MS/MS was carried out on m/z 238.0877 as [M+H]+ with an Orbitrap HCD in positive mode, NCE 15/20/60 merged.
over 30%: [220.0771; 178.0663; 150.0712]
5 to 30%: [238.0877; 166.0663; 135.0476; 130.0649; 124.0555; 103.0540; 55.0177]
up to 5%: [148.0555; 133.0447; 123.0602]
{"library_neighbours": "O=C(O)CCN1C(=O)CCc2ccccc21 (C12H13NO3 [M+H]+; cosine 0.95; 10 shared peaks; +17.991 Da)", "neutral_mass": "237.0801", "candidate_formulas": "C12H12FNO3 (+1.3 ppm), C8H11N7S (+3.2 ppm), C7H13ClFN5O (+4.9 ppm); 7 CHNOPSFCl formulas within 5 ppm", "formula": "C12H12FNO3", "fragments": "220.0771 C12H11FNO2+, 178.0663 C10H9FNO+, 166.0663 C9H9FNO+, 150.0712 C9H9FN+, 55.0177 C3H3O+", "neutral_losses": "H2O (water) to 220.0771; C2H4O2 (acetic acid) to 178.0663", "smiles": "C(=O)(O)CCN1C(=O)CCc2cc(F)ccc21"}
